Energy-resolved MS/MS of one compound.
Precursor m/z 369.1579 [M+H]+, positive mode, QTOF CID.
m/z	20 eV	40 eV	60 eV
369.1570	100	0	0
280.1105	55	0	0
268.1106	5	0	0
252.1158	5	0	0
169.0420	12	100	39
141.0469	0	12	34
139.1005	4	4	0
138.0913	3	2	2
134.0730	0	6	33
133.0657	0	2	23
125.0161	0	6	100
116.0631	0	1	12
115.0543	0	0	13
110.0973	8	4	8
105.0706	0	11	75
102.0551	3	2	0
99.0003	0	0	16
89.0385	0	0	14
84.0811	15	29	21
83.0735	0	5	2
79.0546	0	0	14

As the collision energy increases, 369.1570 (C18H26ClN2O4+) gives way to 125.0161 (C7H6Cl+) as the dominant ion.
1. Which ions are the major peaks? 280.1105 C15H19ClNO2+, 169.0420 C9H10ClO+, 141.0469 C8H10Cl+, 133.0657 C9H9O+, 125.0161 C7H6Cl+, 116.0631 C9H8+, 115.0543 C9H7+, 105.0706 C8H9+
2. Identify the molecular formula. C18H25ClN2O4
3. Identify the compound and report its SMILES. Cc1ccc(Cl)c(OC(C)C(=O)N2CCC(N(C)CC(=O)O)CC2)c1
